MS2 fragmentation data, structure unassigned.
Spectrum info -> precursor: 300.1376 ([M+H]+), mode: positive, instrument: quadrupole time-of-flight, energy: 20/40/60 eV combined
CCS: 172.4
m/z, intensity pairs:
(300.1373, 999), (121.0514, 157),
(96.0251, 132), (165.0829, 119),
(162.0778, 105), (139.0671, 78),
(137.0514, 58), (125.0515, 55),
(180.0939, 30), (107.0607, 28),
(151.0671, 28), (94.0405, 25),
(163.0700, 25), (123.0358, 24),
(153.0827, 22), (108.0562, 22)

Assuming [M+H]+, what neutral mass results? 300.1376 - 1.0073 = 299.1303 Da.
Formula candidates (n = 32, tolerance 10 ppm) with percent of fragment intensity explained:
C11H15F2N7O -1.0 ppm, 97%
C14H14FN7 +2.8 ppm, 97%
C13H19ClFN5 -3.3 ppm, 97%
C13H18FN3O4 +7.3 ppm, 68%
C11H18FN7S -8.4 ppm, 97%
Parsimony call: C14H14FN7 (+2.8 ppm, RDBE 11) beats C11H15F2N7O, which covers the fragments equally but needs more heteroatom kinds.
Proposed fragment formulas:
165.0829 C9H10FN2+, loss of C5H5N5
162.0778 C7H8N5+, loss of C7H7FN2
139.0671 C7H8FN2+, loss of C7H7N5
121.0514 C5H5N4+, loss of C9H10FN3
96.0251 C5H3FN+, loss of C9H12N6
Pieces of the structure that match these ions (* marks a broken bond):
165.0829 *CCN(CC*)c1ccc(F)cn1
121.0514 *c1ccc2nncn2n1
96.0251 *c1ccc(F)cn1
Solution: 1-(5-fluoropyridin-2-yl)-4-{[1,2,4]triazolo[4,3-b]pyridazin-6-yl}piperazine (C14H14FN7), SMILES Fc1ccc(N2CCN(c3ccc4nncn4n3)CC2)nc1.
